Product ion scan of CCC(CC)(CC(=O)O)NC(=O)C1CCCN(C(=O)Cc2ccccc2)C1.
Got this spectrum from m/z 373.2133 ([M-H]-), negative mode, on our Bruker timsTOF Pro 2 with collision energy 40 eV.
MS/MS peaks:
# large (>30%)
117.0343 [C8H5O-],127.0872 [C6H11N2O-]
# medium (5-30%)
255.1720 [C13H23N2O3-]
# small (<5%)
144.1025 [C7H14NO2-],195.1496 [C11H19N2O-],211.1817 [C12H23N2O-],245.1293 [C14H17N2O2-]
